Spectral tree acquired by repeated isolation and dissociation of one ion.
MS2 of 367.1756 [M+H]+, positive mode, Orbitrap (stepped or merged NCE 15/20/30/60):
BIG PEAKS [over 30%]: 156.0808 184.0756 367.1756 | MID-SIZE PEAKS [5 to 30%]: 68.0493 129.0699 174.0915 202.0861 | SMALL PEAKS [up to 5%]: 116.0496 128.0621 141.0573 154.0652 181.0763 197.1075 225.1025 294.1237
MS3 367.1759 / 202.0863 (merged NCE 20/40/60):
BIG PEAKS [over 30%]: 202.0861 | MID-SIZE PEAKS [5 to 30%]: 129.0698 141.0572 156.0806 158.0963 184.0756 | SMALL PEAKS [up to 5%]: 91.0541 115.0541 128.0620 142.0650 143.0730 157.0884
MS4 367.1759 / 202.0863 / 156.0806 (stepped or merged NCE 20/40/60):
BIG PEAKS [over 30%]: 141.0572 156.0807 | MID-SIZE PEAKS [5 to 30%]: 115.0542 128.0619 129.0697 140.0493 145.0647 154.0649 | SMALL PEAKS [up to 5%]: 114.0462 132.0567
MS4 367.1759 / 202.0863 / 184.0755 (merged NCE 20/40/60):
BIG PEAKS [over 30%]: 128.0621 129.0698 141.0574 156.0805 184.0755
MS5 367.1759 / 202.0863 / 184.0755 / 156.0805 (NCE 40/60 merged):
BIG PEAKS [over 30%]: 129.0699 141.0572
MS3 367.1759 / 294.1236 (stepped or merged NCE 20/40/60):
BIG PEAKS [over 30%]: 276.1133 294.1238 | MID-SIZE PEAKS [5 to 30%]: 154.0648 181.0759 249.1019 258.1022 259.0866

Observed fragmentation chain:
C20H23N4O3+, minus C3H7NO gives C17H16N3O2+
Q: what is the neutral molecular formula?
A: C20H22N4O3
Q: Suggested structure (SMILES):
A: CCc1nnc(C2CC(O)CN2C(=O)c2cc3ccc(C)cc3nc2C)o1
